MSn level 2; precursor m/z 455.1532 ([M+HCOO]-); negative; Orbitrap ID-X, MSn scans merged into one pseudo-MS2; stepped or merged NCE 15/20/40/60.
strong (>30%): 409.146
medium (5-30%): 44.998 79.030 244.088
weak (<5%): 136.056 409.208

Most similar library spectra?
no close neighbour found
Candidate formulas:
C12H27FN2O12 (+0.5 ppm), C22H20F2N4O2 (-1.1 ppm), C17H32ClN2O3PS (-2.4 ppm), C19H26F4O3S (+2.7 ppm), C16H25ClF2N4O4 (+4.3 ppm); 81 CHNOPSFCl formulas within 5 ppm
Which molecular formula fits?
C22H20F2N4O2
Class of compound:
Pyrimidines and pyrimidine derivatives
Functional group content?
amide; benzene ring; pyrimidine; aryl fluoride
Enter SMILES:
Cc1cc(CNC(=O)c2cc(C(=O)NCc3ccc(F)c(C)c3)ncn2)ccc1F
